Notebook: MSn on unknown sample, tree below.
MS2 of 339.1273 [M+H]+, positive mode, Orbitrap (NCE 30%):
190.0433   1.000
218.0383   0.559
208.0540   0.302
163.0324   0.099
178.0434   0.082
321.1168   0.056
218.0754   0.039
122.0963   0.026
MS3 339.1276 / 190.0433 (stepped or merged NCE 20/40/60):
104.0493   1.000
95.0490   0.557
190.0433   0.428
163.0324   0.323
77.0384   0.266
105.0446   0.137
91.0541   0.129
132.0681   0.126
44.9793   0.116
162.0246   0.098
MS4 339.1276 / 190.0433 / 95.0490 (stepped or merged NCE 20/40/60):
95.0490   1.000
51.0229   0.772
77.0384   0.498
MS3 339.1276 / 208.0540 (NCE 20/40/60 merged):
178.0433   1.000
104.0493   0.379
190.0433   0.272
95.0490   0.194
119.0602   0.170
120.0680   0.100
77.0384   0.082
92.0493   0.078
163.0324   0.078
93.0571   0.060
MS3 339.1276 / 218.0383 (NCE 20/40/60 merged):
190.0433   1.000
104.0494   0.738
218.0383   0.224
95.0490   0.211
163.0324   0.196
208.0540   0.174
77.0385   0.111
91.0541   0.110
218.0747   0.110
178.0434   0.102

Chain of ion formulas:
C18H19N4OS+, minus C9H11NO gives C9H8N3S+
C18H19N4OS+, minus C8H11N gives C10H8N3OS+
formula: C18H18N4OS
smiles: Cc1ccc(NC(=O)CSc2ncn(-c3ccccc3)n2)c(C)c1
